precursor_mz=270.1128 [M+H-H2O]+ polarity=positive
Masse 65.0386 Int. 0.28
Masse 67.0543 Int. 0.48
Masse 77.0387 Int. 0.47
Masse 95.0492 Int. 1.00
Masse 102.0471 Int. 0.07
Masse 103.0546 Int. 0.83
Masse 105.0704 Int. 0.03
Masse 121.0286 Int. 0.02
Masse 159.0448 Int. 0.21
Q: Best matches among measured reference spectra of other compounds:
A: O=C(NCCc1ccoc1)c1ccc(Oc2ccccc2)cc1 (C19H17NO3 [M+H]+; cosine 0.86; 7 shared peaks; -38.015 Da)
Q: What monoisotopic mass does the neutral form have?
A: 287.1158
Q: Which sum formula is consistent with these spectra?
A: C16H17NO4
Q: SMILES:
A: Cc1ccc2oc(C(=O)NC3CCCC3C(=O)O)cc2c1
Q: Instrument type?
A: Bruker timsTOF Pro 2
Q: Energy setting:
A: 60 eV
Q: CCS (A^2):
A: 162.2
